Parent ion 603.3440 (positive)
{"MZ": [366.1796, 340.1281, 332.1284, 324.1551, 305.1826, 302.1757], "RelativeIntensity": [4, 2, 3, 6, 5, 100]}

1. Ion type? [2M+H]+
2. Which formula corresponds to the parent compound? C18H23NO3
3. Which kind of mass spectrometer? Bruker timsTOF Pro 2
4. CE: 20 eV
5. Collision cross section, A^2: 242.8
